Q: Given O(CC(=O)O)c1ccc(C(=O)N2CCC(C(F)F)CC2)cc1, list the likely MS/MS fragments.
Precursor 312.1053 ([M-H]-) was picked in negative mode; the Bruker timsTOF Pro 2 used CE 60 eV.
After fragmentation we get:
- 91.0193 (10) C6H3O-;
- 92.0273 (100);
- 118.0293 (4) C7H4NO-;
- 119.0145 (3);
- 120.0213 (24) C7H4O2-;
- 121.0295 (11) C7H5O2-;
- 148.0409 (8) C8H6NO2-;
- 234.0944 (33);
- 254.1004 (29) C13H14F2NO2-
